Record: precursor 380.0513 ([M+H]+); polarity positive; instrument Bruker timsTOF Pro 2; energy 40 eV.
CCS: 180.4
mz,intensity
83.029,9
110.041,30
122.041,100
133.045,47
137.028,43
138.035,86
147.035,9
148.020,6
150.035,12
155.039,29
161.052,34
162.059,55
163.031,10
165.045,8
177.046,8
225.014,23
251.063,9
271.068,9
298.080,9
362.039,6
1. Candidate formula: C16H11F2N3O4S
2. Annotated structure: c1ccc(-n2cc(S(=O)(=O)Nc3ccc(F)cc3C(=O)O)cn2)c(F)c1
3. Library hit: 5-fluoro-2-[1-(2-fluorophenyl)-1H-pyrazole-4-sulfonamido]benzoic acid
